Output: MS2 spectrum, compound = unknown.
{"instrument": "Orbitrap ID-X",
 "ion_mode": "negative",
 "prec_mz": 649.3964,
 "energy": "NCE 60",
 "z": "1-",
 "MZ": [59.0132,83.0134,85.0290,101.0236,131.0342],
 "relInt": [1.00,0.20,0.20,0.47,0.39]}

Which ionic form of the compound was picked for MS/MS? [M+HCOO]-. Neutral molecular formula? C35H56O8. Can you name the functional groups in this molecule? carboxylic acid; alcohol; glycoside. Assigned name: ziyuglycoside II. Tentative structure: CC1CCC2(C(=O)O)CCC3(C)C(=CCC4C5(C)CCC(OC6OCC(O)C(O)C6O)C(C)(C)C5CCC43C)C2C1(C)O.
